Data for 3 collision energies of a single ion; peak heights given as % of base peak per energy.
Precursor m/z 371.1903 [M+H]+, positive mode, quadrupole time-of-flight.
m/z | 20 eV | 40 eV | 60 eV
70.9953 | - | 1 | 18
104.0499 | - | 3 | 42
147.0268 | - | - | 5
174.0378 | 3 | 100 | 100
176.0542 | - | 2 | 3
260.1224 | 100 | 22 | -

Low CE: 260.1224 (C14H18N3S+) most intense. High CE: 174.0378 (C10H8NS+) most intense.
Question: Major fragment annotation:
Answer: 260.1224 C14H18N3S+, 174.0378 C10H8NS+
Question: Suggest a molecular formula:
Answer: C20H26N4OS
Question: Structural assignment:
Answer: O=C(NC1CCCC1)N1CCN(Cc2csc(-c3ccccc3)n2)CC1
